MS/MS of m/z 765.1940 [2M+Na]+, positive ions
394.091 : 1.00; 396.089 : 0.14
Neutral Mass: 371.1012
Formula: C17H17ClF3N3O
Fragments: 394.091 C17H17ClF3N3NaO+
Instrument: Bruker timsTOF Pro 2
Collision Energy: 20 eV
Ccs: 252.0
